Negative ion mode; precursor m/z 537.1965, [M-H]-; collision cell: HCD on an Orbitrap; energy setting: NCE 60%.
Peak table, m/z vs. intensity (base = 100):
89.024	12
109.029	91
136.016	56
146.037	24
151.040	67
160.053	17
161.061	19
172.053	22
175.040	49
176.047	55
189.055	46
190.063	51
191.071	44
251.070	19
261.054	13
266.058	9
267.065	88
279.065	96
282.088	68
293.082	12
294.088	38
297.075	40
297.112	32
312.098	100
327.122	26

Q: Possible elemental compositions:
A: C26H34O12 (-2.3 ppm), C17H31ClN10O8 (+4.3 ppm), C29H27FN8S (-4.8 ppm); 235 CHNOPSFCl formulas within 5 ppm
Q: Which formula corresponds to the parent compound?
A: C26H34O12
Q: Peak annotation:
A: 312.098 C18H16O5-; 282.088 C17H14O4-; 190.063 C11H10O3-; 176.047 C10H8O3-; 175.040 C10H7O3-; 151.040 C8H7O3-; 136.016 C7H4O3-; 109.029 C6H5O2-
Q: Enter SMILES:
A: COc1cc(C(O)C2COC(c3ccc(OC4OC(CO)C(O)C(O)C4O)c(OC)c3)C2CO)ccc1O
Q: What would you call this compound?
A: challenge-125
Q: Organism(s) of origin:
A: Saussurea laniceps
